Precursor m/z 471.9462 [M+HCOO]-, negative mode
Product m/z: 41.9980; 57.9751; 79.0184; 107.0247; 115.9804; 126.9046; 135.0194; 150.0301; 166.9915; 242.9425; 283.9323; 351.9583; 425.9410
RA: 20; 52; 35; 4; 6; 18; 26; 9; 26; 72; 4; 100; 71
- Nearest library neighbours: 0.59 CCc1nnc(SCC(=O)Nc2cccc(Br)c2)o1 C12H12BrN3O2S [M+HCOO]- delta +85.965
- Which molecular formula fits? C14H10IN3O3S
- What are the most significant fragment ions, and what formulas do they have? 425.9410 C14H9IN3O3S-, 166.9915 C6H3N2O2S-, 135.0194 C6H3N2O2-, 126.9046 I-, 107.0247 C5H3N2O-, 57.9751 CNS-, 41.9980 CNO-
- Neutral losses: CH2O2 (formic acid from the adduct) to 425.9410
- Structurally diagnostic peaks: 126.9046 = iodide; 41.9980 = cyanate
- Any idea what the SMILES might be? O=C(CSc1nnc(-c2ccco2)o1)Nc1ccc(I)cc1
- Identify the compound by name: 2-{[5-(2-furyl)-1,3,4-oxadiazol-2-yl]sulfanyl}-N-(4-iodophenyl)acetamide
- Instrument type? Orbitrap ID-X
- Which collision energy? merged NCE 15/20/60
